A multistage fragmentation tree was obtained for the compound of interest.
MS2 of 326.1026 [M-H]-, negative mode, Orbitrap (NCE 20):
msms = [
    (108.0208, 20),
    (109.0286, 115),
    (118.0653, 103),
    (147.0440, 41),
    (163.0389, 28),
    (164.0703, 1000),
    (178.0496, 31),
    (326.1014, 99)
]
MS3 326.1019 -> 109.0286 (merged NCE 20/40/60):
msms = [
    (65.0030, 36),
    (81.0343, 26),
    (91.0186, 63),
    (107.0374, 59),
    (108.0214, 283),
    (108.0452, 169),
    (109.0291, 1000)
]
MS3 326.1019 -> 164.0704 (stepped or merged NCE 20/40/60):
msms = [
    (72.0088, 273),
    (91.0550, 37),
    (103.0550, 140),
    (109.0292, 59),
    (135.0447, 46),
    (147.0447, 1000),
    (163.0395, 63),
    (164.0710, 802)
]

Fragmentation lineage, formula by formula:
C18H16NO5- -(C12H11NO3)-> C6H5O2-
- Proposed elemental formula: C18H17NO5
- Annotated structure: C(=O)(NC(Cc1ccccc1)C(=O)O)C1COc2ccccc2O1
